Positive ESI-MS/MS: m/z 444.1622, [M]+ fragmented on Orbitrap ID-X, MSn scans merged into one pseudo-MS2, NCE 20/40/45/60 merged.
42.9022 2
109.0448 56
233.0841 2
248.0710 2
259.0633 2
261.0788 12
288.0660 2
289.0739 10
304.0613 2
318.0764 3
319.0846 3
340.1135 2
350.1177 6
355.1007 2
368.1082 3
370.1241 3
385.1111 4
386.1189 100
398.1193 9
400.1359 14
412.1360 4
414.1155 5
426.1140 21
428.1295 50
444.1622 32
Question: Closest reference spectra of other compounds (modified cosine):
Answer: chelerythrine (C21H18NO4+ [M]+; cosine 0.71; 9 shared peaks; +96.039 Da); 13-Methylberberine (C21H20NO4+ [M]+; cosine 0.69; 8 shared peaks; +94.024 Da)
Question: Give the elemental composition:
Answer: C27H23FNO4+
Question: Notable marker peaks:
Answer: 109.0448 = fluorobenzyl
Question: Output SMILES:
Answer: C(c1ccccc1F)c1c2[n+](cc3c(OC)c(OC)ccc13)CCc1cc3c(cc1-2)OCO3
